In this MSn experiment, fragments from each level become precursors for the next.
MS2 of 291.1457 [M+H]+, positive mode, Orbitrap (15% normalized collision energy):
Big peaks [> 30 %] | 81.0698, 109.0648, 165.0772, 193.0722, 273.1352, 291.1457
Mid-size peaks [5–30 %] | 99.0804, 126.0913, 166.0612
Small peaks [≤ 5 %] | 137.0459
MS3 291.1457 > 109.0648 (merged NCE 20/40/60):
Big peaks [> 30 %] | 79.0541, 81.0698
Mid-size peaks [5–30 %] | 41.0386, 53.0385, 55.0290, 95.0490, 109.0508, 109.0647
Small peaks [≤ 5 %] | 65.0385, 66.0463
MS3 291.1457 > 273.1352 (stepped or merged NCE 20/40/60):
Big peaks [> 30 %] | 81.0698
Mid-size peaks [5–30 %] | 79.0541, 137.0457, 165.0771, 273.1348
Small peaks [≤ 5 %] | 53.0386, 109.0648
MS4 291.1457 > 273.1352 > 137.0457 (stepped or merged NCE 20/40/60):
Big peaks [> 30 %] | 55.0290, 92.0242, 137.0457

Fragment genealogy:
C14H19N4O3+ -(H2O)-> C14H17N4O2+ -(C9H12O)-> C5H5N4O+
State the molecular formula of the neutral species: C14H18N4O3
Report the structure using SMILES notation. o1nc(-c2cnc(OCC)cn2)nc1C1(O)CCCCC1
